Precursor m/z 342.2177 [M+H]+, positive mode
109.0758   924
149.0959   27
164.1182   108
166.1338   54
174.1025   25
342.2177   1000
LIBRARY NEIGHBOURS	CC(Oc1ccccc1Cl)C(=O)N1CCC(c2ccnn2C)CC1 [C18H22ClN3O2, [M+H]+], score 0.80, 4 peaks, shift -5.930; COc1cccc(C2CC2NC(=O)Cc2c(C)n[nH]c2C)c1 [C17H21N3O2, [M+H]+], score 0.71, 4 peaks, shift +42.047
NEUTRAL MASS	341.2103
FORMULA	C20H27N3O2
SMILES	CC(C)c1ccc(OCC(=O)N2CCC(c3cncn3C)CC2)cc1
INSTRUMENT	Orbitrap ID-X
COLLISION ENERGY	merged NCE 20/45/60
